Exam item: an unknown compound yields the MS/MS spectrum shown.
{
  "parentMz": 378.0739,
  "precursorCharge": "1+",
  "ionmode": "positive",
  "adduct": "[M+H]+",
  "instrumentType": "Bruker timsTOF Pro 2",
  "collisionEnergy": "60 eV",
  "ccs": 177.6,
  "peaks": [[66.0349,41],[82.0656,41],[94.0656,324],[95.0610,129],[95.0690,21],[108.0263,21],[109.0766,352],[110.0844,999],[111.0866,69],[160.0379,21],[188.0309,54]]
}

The [M+H]+ assignment implies a neutral mass of 378.0739 - 1.0073 = 377.0666 Da.
Taking C14H14F3N3O4S from the 152 candidates at 10 ppm (+2.4 ppm error, RDBE 8).
Interpreting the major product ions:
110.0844 C6H10N2+, loss of C8H5F3NO4S
109.0766 C6H9N2+, loss of C8H6F3NO4S
94.0656 C6H8N+, loss of C8H7F3N2O4S
For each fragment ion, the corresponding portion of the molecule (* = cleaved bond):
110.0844 *c1c(C)nn(C)c1C
109.0766 *c1c(C)nn(C)c1C
What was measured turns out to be Cc1nn(C)c(C)c1S(=O)(=O)Nc1ccc(C(=O)O)c(C(F)(F)F)c1, i.e. C14H14F3N3O4S.
